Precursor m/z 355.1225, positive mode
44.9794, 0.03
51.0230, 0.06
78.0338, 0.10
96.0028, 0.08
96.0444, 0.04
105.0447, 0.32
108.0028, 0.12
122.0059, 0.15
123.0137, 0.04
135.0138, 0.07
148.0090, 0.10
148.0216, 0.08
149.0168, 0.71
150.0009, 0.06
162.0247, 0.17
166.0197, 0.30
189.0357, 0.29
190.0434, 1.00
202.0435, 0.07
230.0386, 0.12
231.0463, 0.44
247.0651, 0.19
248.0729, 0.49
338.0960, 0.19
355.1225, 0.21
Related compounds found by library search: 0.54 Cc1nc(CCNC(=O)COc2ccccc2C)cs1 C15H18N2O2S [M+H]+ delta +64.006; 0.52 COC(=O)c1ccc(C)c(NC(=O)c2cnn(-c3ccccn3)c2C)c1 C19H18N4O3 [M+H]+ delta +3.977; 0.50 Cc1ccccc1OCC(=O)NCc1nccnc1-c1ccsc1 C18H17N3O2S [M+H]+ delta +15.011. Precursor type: [M+H]+. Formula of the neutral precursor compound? C18H18N4O2S. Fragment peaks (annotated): 338.0960 C18H16N3O2S+, 247.0651 C11H11N4OS+, 230.0386 C11H8N3OS+, 202.0435 C10H8N3S+, 190.0434 C9H8N3S+. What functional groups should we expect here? amide; thioether; benzene ring. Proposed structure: Cc1ccccc1OCc1nnc(SCC(N)=O)n1-c1ccccc1. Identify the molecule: A2ti-2. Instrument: Orbitrap ID-X, MSn scans merged into one pseudo-MS2. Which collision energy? stepped or merged NCE 20/30/40/60.
